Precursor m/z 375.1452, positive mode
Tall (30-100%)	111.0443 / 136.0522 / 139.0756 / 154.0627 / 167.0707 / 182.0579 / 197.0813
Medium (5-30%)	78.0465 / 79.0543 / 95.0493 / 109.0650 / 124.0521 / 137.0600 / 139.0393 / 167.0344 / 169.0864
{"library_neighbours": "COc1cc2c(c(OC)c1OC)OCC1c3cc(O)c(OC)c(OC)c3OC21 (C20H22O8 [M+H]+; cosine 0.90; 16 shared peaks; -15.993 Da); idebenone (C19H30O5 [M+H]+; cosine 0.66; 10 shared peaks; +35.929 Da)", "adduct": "[M+H]+", "candidate_formulas": "C14H28Cl2N2O5 (+1.1 ppm), C15H32Cl2N2S2 (-1.3 ppm), C18H27FO3S2 (-1.7 ppm), C14H24F2O9 (-2.4 ppm), C20H22O7 (+3.7 ppm); 54 CHNOPSFCl formulas within 5 ppm", "formula": "C20H22O7", "class": "Phenylpropanoids and polyketides > Isoflavonoids > Furanoisoflavonoids", "groups": "methoxy; benzene ring", "smiles": "COc1cc2c(cc1OC)C1Oc3c(cc(OC)c(OC)c3OC)C1CO2", "name": "2,3,8,9,10-pentamethoxy-6a,11a-dihydro-6H-[1]benzofuro[3,2-c]chromene", "instrument": "Orbitrap ID-X", "collision_energy": "NCE 60"}
